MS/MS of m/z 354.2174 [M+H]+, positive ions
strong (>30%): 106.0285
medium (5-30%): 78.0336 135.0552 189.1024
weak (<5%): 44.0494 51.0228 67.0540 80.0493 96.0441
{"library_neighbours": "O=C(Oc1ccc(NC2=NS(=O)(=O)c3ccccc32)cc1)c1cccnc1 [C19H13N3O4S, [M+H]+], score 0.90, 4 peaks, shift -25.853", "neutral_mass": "353.2103", "formula": "C21H27N3O2", "fragments": "189.1024 C11H13N2O+, 135.0552 C7H7N2O+, 106.0285 C6H4NO+, 96.0441 C5H6NO+, 78.0336 C5H4N+", "smiles": "Cc1ccc(C)c(OCCNC2CCN(C(=O)c3ccncc3)CC2)c1", "instrument": "Orbitrap ID-X", "collision_energy": "60% (normalized)"}
